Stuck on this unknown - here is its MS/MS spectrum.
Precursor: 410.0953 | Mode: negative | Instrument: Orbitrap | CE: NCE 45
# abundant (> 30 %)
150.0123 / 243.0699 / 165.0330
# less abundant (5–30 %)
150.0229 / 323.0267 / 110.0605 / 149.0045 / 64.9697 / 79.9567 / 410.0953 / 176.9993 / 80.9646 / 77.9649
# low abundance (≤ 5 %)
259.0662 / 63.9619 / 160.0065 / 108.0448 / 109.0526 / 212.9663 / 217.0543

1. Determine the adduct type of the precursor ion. [M-H]-
2. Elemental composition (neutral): C16H21N5O4S2
3. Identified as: N-(2,1,3-BENZOTHIADIAZOL-4-YL)-1-(MORPHOLINE-4-SULFONYL)PIPERIDINE-4-CARBOXAMIDE
4. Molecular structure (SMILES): O=C(Nc1cccc2nsnc12)C1CCN(S(=O)(=O)N2CCOCC2)CC1
